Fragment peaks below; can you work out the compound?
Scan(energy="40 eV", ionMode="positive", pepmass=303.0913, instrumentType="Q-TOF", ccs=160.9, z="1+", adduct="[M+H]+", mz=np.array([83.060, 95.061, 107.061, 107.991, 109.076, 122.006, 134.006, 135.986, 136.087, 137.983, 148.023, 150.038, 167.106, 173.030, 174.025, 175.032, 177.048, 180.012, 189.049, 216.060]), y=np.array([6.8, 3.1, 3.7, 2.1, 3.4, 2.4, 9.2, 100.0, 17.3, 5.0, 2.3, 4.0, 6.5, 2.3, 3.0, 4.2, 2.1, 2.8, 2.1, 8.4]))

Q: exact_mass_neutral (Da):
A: 302.0837
Q: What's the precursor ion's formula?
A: C14H15N4O2S+
Q: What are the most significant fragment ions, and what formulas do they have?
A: 216.060 C11H10N3S+, 136.087 C7H10N3+, 135.986 C6H2NOS+, 134.006 C7H4NS+, 83.060 C4H7N2+
Q: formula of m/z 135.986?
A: C6H2NOS+
Q: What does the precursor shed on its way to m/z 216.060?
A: C3H5NO2
Q: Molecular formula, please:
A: C14H14N4O2S
Q: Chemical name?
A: 2-[2-(1-methyl-1H-pyrazol-4-yl)morpholine-4-carbonyl]thiophene-3-carbonitrile
Q: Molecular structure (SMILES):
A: Cn1cc(C2CN(C(=O)c3sccc3C#N)CCO2)cn1
